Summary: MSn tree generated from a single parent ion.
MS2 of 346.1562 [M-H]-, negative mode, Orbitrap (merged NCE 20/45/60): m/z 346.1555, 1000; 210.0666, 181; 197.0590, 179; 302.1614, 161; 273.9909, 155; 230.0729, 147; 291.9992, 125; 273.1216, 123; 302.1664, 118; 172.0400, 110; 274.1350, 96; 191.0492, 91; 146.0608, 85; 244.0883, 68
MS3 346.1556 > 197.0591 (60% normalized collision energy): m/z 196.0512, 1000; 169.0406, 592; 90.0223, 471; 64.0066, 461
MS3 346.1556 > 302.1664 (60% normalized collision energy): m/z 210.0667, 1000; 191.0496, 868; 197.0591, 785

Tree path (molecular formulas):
C18H21FN3O3- -(C7H14FO2)-> C11H7N3O-
C18H21FN3O3- -(CO2)-> C17H21FN3O-
- Give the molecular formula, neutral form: C18H22FN3O3
- Any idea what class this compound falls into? Quinoline carboxylic acids
- Structure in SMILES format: C1CCCC(Nc2cc3c(c(N)c2F)c(=O)c(C(=O)O)cn3CC)C1
